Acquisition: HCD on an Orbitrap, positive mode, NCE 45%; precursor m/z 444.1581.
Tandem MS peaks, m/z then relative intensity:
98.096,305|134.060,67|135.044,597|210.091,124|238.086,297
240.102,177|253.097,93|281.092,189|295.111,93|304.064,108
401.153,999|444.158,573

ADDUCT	[M+H]+
FORMULA	C22H25N3O5S
SMILES	COc1ccccc1-c1nnc(-c2ccc(OC)c(S(=O)(=O)N3CCCCCC3)c2)o1
NAME	1-{2-METHOXY-5-[5-(2-METHOXYPHENYL)-1,3,4-OXADIAZOL-2-YL]BENZENESULFONYL}AZEPANE
